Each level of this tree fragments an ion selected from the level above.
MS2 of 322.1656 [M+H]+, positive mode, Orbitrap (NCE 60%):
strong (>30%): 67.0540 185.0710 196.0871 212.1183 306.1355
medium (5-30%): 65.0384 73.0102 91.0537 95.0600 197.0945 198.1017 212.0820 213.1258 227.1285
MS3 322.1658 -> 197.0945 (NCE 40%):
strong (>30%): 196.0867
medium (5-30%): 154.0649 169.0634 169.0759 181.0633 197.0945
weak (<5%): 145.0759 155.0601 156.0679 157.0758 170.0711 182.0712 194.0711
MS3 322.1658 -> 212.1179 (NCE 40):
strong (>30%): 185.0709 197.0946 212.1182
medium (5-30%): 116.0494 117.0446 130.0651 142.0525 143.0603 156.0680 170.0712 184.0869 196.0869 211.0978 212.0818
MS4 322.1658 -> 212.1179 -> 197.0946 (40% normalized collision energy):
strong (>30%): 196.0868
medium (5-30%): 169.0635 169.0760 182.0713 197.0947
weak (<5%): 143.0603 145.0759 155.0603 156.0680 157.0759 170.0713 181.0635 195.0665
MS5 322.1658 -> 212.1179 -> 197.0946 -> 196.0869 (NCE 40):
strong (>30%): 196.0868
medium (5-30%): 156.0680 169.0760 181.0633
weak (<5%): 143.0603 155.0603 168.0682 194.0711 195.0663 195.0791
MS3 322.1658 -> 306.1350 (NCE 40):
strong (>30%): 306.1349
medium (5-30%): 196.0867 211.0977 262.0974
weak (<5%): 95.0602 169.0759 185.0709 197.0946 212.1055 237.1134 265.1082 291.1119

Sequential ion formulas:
C18H20N5O+ -(C6H9N2O)-> C12H11N3+
C18H20N5O+ -(C5H6N2O)-> C13H14N3+ -(CH3)-> C12H11N3+ -(H)-> C12H10N3+
C18H20N5O+ -(CH4)-> C17H16N5O+
Formula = C18H19N5O
Smiles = Cc1ccc(Oc2ccc(Nc3cc(C(C)C)ncn3)cc2)nn1
